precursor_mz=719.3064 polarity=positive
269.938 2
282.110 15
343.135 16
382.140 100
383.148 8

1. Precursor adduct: [2M+H]+
2. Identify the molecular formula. C18H21N3O5
3. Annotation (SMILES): COC1CC(c2nc(C)no2)N(C(=O)CCc2cccc3c2OCO3)C1
4. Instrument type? Bruker timsTOF Pro 2
5. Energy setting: 60 eV
6. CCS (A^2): 245.6
